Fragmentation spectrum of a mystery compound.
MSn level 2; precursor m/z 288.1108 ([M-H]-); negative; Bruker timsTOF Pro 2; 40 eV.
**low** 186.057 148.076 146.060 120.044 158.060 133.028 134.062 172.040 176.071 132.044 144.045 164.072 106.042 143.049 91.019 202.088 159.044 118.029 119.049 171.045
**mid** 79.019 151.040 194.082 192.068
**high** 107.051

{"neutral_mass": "289.1175", "formula": "C13H15N5O3", "groups": "amide; morpholine; furan", "smiles": "O=C(c1ccoc1C1CC1)N1CCOC(c2nnn[nH]2)C1"}
